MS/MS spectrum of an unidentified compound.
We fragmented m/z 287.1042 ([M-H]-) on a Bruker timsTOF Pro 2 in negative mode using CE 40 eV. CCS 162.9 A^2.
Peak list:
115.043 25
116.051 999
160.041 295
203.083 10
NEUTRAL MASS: 288.1110
FRAGMENTS: 116.051 C8H6N-
FORMULA: C15H16N2O4
RDBE: 9
GROUPS: carboxylic acid, amide, benzene ring, indole, morpholine
SMILES: O=C(O)CC1CN(C(=O)c2cccc3cc[nH]c23)CCO1
